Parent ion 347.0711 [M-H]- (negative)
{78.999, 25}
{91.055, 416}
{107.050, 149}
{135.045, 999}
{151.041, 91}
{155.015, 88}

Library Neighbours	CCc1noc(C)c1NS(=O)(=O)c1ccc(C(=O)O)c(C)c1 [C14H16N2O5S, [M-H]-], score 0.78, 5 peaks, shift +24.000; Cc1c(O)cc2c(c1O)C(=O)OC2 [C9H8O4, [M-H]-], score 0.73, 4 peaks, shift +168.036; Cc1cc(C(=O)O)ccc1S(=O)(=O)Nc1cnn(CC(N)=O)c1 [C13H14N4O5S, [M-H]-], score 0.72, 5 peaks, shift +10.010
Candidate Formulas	C16H16N2O5S (+1.1 ppm), C11H14ClF5N4O (+2.1 ppm), C9H14ClFN10S (-3.6 ppm); 116 CHNOPSFCl formulas within 10 ppm
Formula	C16H16N2O5S
Fragments	135.045 C8H7O2-; 107.050 C7H7O-; 91.055 C7H7-
Smiles	Cc1cc(C(=O)O)ccc1S(=O)(=O)NC(C(N)=O)c1ccccc1
Name	4-{[carbamoyl(phenyl)methyl]sulfamoyl}-3-methylbenzoic acid
Instrument	Bruker timsTOF Pro 2
Collision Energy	60 eV
Ccs	190.3
